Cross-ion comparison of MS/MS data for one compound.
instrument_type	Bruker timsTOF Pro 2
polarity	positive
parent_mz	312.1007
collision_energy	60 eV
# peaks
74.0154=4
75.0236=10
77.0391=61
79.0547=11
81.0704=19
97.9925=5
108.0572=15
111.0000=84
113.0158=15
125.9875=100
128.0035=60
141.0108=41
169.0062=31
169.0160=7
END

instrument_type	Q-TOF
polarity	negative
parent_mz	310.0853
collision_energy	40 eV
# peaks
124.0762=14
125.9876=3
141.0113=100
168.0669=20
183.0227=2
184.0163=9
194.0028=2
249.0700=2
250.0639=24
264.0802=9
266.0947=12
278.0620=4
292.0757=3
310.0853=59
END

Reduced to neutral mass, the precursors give 311.0934 from 312.1007 as [M+H]+, 311.0926 from 310.0853 as [M-H]-.
FORMULA: C15H18ClNO4
FRAGMENTS: from the [M+H]+ precursor, 141.0108 C7H6ClO+, 128.0035 C6H5ClO+, 125.9875 C6H3ClO+, 111.0000 C6H4Cl+, 77.0391 C6H5+
SMILES: COc1cc(C(=O)NC2CCC(C(=O)O)CC2)ccc1Cl
